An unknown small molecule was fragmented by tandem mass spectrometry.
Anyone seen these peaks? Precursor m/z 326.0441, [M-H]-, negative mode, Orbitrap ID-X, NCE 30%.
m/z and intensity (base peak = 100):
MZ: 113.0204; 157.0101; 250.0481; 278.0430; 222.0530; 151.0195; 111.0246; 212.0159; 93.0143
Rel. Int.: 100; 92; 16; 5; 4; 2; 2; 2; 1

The [M-H]- assignment implies a neutral mass of 326.0441 + 1.0073 = 327.0514 Da.
Accurate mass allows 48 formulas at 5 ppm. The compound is C15H9F4NO3 (-1.5 ppm, 10 rings plus double bonds).
How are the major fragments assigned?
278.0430 C14H7F3NO2-, loss of CHFO
157.0101 C7H3F2O2-, loss of C8H5F2NO
113.0204 C6H3F2-, loss of C9H5F2NO3
Fragment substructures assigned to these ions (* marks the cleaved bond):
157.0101 *OC(=O)c1ccc(F)cc1F
ID: O=C(COC(=O)c1ccc(F)cc1F)Nc1cc(F)cc(F)c1  FORMULA: C15H9F4NO3
